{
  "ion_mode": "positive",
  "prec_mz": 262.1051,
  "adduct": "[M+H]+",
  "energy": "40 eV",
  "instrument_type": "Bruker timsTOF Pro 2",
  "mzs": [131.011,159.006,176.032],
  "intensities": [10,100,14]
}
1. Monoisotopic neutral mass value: 261.0977
2. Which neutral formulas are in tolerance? C12H14F3NO2 (+0.6 ppm), C9H15N3O6 (+6.7 ppm), C18H12FN (+9.4 ppm); 21 CHNOPSFCl formulas within 10 ppm
3. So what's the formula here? C12H14F3NO2
4. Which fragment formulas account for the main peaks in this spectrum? 176.032 C7H5F3NO+, 159.006 C7H2F3O+, 131.011 C6H2F3+
5. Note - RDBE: 5
6. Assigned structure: CCC(C)(CO)NC(=O)c1cc(F)c(F)cc1F
